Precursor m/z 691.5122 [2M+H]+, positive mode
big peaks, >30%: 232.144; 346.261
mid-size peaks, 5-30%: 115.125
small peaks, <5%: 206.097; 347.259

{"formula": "C19H31N5O", "groups": "secondary amine, urea, pyridine, piperidine", "smiles": "Cc1cc(NC(=O)NCC2CCCNC2)cnc1N1CCCCC1C", "instrument": "Bruker timsTOF Pro 2", "collision_energy": "20/40/60 eV combined", "ccs": "268.9"}
